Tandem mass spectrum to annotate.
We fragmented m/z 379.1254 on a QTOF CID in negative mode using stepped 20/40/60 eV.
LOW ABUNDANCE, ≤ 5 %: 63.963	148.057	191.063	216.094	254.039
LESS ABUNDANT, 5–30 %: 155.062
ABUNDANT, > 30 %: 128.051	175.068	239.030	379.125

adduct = [M-H]-
formula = C17H21FN4O3S
smiles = c1(S(=O)(=O)NC2CCN(C(C)C)C2=O)ccc(-n2cc(C)cn2)c(F)c1
